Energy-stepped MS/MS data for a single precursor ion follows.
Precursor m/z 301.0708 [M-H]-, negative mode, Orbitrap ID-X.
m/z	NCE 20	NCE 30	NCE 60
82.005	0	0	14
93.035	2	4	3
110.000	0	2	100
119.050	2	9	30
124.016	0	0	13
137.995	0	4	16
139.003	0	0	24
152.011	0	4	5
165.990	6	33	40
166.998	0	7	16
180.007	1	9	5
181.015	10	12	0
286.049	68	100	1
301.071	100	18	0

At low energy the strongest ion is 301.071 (C16H13O6-), but at high energy 110.000 (C5H2O3-) outgrows it.
{"formula": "C16H14O6", "class": "Phenylpropanoids and polyketides > Flavonoids", "name": "6-Methoxynaringenin", "smiles": "COc1c(O)cc2c(c1O)C(=O)CC(c1ccc(O)cc1)O2", "main_family": "Asteraceae"}
